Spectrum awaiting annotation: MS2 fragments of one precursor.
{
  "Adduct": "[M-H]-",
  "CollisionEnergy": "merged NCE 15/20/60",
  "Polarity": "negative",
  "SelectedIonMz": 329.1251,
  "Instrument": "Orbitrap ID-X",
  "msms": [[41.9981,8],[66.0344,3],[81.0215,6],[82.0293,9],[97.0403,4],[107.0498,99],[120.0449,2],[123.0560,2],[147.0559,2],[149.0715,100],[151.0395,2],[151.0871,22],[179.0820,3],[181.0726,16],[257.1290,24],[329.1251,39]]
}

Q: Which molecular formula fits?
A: C16H18N4O4
Q: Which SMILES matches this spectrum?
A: O=C(O)Cn1cc(C(=O)N2CCC(OCc3ccccc3)C2)nn1
